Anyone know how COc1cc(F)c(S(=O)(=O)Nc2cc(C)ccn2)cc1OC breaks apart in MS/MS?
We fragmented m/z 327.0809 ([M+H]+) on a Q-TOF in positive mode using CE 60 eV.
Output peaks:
(80.050 100);(81.058 49);(108.069 40);(95.030 26);(113.004 24);(215.062 19);(84.038 16);(113.040 16)
CCS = 173.5
